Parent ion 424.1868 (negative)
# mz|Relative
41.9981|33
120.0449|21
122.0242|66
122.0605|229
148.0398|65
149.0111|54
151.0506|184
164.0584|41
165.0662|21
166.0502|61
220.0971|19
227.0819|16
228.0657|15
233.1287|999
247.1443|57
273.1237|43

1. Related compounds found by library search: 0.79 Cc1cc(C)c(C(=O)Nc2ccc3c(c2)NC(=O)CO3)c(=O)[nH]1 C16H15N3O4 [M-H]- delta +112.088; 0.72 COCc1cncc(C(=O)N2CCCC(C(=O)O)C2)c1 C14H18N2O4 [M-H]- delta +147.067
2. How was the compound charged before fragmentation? [M-H]-
3. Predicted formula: C23H27N3O5
4. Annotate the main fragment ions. 233.1287 C13H17N2O2-; 151.0506 C7H7N2O2-; 148.0398 C8H6NO2-; 122.0605 C7H8NO-; 122.0242 C6H4NO2-
5. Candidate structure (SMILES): O=C(Cn1c2c(c(=O)n(C3CCCCC3)c1=O)CCC2)Nc1ccc2c(c1)OCCO2
6. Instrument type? Orbitrap ID-X
7. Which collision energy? 60% (normalized)
